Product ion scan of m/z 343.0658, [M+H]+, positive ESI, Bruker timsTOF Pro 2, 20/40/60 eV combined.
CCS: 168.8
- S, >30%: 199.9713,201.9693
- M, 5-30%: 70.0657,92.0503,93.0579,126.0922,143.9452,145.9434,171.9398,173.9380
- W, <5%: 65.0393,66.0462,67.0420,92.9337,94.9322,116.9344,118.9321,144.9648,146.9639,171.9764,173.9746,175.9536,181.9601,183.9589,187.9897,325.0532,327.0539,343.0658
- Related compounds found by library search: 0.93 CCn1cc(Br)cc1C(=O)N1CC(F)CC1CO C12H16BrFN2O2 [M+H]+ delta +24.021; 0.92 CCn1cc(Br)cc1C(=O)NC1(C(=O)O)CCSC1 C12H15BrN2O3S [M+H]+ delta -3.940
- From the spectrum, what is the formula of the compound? C14H19BrN2O3
- Peak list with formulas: 199.9713 C7H7BrNO+, 171.9398 C5H3BrNO+, 143.9452 C4H3BrN+, 126.0922 C7H12NO+, 93.0579 C6H7N+
- Groups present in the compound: carboxylic acid; amide; aryl bromide
- Propose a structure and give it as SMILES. c1(C(=O)N(CC(C)C(=O)O)C2CC2)cc(Br)cn1CC
- Title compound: 3-[1-(4-bromo-1-ethyl-1H-pyrrol-2-yl)-N-cyclopropylformamido]-2-methylpropanoic acid
